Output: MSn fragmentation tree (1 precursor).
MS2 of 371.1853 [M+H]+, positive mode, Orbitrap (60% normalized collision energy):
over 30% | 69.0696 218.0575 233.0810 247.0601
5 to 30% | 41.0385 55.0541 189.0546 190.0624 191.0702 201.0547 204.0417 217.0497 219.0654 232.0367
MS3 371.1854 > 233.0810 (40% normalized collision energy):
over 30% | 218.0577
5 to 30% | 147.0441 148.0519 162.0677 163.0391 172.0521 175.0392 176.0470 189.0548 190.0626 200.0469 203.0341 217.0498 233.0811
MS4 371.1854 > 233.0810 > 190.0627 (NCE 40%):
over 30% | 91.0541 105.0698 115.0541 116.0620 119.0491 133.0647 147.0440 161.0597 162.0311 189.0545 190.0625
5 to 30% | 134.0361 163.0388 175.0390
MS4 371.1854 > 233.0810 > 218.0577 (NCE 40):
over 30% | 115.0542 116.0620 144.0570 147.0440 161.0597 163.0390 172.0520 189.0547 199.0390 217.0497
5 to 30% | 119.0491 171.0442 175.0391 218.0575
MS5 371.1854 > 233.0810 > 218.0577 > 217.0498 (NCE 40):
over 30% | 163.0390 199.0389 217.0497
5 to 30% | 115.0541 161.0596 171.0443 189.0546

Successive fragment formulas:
C22H27O5+ -(C9H14O)-> C13H13O4+ -(C2H3O)-> C11H10O3+
C22H27O5+ -(C9H14O)-> C13H13O4+ -(CH3)-> C12H10O4+ -(H)-> C12H9O4+
What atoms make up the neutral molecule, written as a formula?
C22H26O5
Deduced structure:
COC1=C(C)C(=O)c2c(cc(O)c3c2OC(C)C3(C)CCC=C(C)C)C1=O
Chemical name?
Furaquinocin C
